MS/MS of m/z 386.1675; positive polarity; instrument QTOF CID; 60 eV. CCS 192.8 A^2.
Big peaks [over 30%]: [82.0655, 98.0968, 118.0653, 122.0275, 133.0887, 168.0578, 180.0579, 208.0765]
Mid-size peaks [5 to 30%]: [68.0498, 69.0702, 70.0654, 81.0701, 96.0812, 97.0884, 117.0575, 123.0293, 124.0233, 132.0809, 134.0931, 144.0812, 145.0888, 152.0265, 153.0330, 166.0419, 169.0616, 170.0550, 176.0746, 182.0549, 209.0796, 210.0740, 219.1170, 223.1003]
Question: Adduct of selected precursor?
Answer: [M+H]+
Question: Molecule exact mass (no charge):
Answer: 385.1591
Question: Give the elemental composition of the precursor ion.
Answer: C18H29ClN3O2S+
Question: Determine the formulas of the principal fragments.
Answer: 168.0578 C9H11ClN+, 122.0275 C3H8NO2S+, 98.0968 C6H12N+
Question: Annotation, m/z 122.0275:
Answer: C3H8NO2S+
Question: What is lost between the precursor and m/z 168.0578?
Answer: C9H18N2O2S
Question: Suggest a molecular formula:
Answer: C18H28ClN3O2S
Question: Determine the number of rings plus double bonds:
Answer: 6
Question: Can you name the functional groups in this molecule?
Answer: tertiary amine, aniline nitrogen, sulfonamide, benzene ring, piperidine, piperazine, aryl chloride
Question: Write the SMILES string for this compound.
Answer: Cc1ccc(Cl)cc1N1CCN(CC2CCCN(S(C)(=O)=O)C2)CC1
